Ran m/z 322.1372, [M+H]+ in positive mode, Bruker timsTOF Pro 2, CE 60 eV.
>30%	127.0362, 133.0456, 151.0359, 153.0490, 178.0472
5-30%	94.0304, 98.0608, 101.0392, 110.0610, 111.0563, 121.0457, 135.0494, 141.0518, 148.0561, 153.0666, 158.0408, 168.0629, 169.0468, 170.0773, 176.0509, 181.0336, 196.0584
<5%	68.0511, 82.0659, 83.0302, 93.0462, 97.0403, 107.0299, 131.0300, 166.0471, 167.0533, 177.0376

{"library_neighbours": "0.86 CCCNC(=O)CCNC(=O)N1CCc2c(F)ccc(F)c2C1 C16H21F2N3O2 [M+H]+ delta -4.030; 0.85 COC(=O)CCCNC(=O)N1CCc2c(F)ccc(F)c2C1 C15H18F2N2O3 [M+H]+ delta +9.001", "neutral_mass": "321.1289", "candidate_formulas": "C17H21FNO2P (+1.6 ppm), C16H17F2N3O2 (+3.2 ppm), C21H20ClN (+4.7 ppm), C19H16FN3O (+6.8 ppm); 40 CHNOPSFCl formulas within 10 ppm", "formula": "C16H17F2N3O2", "name": "N-[(3,5-dimethyl-1,2-oxazol-4-yl)methyl]-5,8-difluoro-1,2,3,4-tetrahydroisoquinoline-2-carboxamide", "smiles": "Cc1noc(C)c1CNC(=O)N1CCc2c(F)ccc(F)c2C1"}
